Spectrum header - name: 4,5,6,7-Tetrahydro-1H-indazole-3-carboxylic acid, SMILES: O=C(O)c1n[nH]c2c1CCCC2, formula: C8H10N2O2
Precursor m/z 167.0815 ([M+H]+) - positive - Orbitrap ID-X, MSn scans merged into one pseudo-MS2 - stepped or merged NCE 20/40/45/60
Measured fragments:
51.0229 (4), 53.0385 (6, C4H5+), 55.0541 (3, C4H7+), 65.0385 (6), 66.0337 (4), 67.0540 (14), 77.0385 (4), 80.0493 (4), 91.0541 (14), 94.0650 (8), 95.0490 (8), 121.0396 (6, C6H5N2O+), 121.0760 (4, C7H9N2+), 149.0709 (75, C8H9N2O+), 167.0816 (100, C8H11N2O2+)
